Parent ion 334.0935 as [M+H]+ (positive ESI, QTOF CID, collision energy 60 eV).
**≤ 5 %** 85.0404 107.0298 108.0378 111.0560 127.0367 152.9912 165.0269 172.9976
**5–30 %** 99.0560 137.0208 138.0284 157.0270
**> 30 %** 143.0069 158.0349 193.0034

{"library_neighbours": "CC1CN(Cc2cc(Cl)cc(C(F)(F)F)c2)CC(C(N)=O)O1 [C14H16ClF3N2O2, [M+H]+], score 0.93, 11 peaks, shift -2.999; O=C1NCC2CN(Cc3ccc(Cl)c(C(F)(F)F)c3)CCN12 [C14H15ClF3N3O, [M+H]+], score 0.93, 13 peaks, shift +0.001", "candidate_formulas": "C14H15ClF3N3O (+1.9 ppm), C10H16FN7OS2 (+6.1 ppm), C11H19ClF3N3OS (-8.2 ppm); 69 CHNOPSFCl formulas within 10 ppm", "formula": "C14H15ClF3N3O", "precursor_ion": "C14H16ClF3N3O+", "smiles": "O=C1NCC2CN(Cc3cc(Cl)cc(C(F)(F)F)c3)CCN12"}
